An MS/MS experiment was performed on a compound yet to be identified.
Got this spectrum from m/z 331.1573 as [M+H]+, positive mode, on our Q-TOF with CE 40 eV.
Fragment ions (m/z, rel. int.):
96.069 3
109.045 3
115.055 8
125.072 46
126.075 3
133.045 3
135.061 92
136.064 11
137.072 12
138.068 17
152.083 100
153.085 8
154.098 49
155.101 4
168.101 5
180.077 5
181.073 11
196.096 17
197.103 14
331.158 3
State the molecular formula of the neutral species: C17H19FN4O2
Give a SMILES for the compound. Cn1nc(O)c2c1CN(C(=O)NC1CCc3cc(F)ccc31)CC2
What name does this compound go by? N-(5-fluoro-2,3-dihydro-1H-inden-1-yl)-3-hydroxy-1-methyl-1H,4H,5H,6H,7H-pyrazolo[3,4-c]pyridine-6-carboxamide
